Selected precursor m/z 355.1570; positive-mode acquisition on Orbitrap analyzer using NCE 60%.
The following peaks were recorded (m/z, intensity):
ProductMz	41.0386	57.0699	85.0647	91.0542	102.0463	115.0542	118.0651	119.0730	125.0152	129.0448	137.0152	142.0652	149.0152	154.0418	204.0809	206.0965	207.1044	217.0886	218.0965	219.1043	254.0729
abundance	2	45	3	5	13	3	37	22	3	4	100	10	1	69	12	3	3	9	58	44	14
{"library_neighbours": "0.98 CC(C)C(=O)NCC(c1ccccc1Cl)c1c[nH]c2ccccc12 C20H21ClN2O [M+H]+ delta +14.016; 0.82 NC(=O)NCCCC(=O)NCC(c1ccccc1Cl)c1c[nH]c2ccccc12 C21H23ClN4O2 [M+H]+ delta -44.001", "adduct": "[M+H]+", "neutral_mass": "354.1499", "candidate_formulas": "C13H24ClF5N2O (0.0 ppm), C21H23ClN2O (-0.5 ppm), C18H26O5S (-1.0 ppm), C10H21F2N8O2P (+1.2 ppm), C13H27ClN4O3S (+1.4 ppm); 34 CHNOPSFCl formulas within 5 ppm", "formula": "C21H23ClN2O", "fragments": "218.0965 C16H12N+; 154.0418 C8H9ClN+; 137.0152 C8H6Cl+", "smiles": "CC(C)CC(=O)NCC(c1ccccc1Cl)c1c[nH]c2ccccc12"}
